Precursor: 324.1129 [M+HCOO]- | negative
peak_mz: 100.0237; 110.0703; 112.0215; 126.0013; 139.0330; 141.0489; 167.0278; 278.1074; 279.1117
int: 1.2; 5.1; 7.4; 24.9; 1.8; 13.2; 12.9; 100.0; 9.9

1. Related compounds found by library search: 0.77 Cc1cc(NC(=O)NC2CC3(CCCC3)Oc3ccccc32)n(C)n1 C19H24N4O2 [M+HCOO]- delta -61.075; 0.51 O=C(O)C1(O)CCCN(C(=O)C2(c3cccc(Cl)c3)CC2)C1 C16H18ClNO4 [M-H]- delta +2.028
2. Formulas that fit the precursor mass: C7H17F4N5S (+2.2 ppm), C11H21NO5S (+2.3 ppm), C12H17N5OS (-2.5 ppm), C6H16F3N5O4 (-2.7 ppm), C7H12F3N9 (-7.4 ppm); 22 CHNOPSFCl formulas within 10 ppm
3. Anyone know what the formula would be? C12H17N5OS
4. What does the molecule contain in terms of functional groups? urea, pyrazole, thiazole
5. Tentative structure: CCn1cc(NC(=O)NCc2sc(C)nc2C)cn1
6. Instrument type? Bruker timsTOF Pro 2
7. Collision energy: 20 eV
8. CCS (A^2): 191.2
